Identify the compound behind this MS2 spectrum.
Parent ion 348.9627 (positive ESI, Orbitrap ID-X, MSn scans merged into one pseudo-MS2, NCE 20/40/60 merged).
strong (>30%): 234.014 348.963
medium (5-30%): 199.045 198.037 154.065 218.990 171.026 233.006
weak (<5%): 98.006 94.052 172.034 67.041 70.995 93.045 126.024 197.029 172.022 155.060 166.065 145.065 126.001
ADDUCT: [M+H]+
NEUTRAL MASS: 347.9561
PRECURSOR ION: C12H11Cl2N2O2S2+
FRAGMENTS: 234.014 C12H9ClNS+; 233.006 C12H8ClNS+; 218.990 C11H6ClNS+; 199.045 C12H9NS+; 198.037 C12H8NS+; 98.006 C4H4NS+
FORMULA: C12H10Cl2N2O2S2
RDBE: 8
GROUPS: sulfonamide, benzene ring, pyridine, aryl chloride
SMILES: O=S(N)(=O)c1cnccc1Sc1c(Cl)cc(C)cc1Cl
NAME: 4-[(2,6-dichloro-4-methylphenyl)sulfanyl]-3-pyridinesulfonamide
